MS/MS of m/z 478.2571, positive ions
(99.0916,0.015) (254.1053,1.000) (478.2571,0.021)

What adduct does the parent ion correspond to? [M+H]+. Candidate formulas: C22H38ClF2N5S (-1.3 ppm), C24H36ClN5O3 (-1.8 ppm), C17H42Cl2N7O2P (-3.4 ppm), C29H35NO5 (-3.6 ppm), C20H31F4N7O2 (+4.8 ppm); 73 CHNOPSFCl formulas within 5 ppm. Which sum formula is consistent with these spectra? C24H36ClN5O3. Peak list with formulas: 254.1053 C12H17ClN3O+. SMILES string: CCC(CC)C(=O)N1CCC(NC(=O)N2CCN(CC(=O)Nc3ccccc3Cl)CC2)CC1. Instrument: Orbitrap ID-X. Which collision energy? 15% (normalized).
